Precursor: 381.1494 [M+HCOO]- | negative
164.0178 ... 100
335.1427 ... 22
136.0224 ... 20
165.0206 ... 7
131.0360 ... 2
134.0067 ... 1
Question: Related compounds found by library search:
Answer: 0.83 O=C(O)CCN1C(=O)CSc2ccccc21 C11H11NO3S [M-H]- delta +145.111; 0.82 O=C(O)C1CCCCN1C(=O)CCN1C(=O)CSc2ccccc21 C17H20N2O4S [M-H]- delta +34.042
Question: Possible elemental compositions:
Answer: C15H18F2N6O (+0.5 ppm), C17H24N2O3S (+1.3 ppm), C12H24F4N2O2S (+5.2 ppm); 49 CHNOPSFCl formulas within 10 ppm
Question: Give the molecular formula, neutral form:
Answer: C17H24N2O3S
Question: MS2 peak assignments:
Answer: 335.1427 C17H23N2O3S-, 164.0178 C8H6NOS-, 136.0224 C7H6NS-
Question: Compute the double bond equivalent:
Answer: 7
Question: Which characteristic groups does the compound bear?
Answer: amide; lactam; alcohol; thioether; benzene ring
Question: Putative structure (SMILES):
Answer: C(C)(O)(CNC(=O)CCN1C(=O)CSc2ccccc21)C(C)C
Question: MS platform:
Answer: Bruker timsTOF Pro 2
Question: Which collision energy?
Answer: 20/40/60 eV combined
Question: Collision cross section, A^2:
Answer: 189.2
